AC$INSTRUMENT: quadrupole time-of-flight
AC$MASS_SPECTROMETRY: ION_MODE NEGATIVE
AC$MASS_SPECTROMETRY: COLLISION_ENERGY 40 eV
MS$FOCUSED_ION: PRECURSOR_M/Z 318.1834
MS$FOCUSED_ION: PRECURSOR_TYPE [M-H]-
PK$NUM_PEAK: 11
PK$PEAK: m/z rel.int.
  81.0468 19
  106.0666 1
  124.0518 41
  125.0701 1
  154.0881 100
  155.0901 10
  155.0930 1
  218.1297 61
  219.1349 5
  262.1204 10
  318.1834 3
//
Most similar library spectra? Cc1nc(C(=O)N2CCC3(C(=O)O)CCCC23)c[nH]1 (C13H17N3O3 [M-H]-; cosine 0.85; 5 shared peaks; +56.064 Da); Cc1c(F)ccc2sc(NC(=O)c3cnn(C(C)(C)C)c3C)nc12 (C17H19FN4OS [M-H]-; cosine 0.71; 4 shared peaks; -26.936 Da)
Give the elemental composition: C17H25N3O3
Which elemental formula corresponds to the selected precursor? C17H24N3O3-
What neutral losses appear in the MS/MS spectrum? C4H8 (butene) to 262.1204, C5H8O2 (a Boc group, as isobutene + CO2) to 218.1297
Give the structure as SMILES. Cc1nc(C(=O)N2CC3CCCC3(C(=O)OC(C)(C)C)C2)c[nH]1
